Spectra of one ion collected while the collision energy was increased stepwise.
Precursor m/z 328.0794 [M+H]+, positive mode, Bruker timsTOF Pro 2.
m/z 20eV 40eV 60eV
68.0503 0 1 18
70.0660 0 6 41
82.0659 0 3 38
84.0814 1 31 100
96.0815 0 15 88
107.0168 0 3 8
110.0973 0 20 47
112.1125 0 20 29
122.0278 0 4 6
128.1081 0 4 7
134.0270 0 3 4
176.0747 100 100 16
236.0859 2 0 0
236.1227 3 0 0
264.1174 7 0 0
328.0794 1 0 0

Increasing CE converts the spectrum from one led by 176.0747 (C7H14NO2S+) to one led by 84.0814 (C5H10N+).
{"fragments": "176.0747 C7H14NO2S+, 112.1125 C7H14N+, 110.0973 C7H12N+, 96.0815 C6H10N+, 84.0814 C5H10N+, 82.0659 C5H8N+, 70.0660 C4H8N+, 68.0503 C4H6N+", "formula": "C13H17N3O3S2", "smiles": "CC(C)C(c1nc(-c2cccs2)no1)N1CCCS1(=O)=O", "name": "2-{2-methyl-1-[3-(thiophen-2-yl)-1,2,4-oxadiazol-5-yl]propyl}-1lambda6,2-thiazolidine-1,1-dione"}
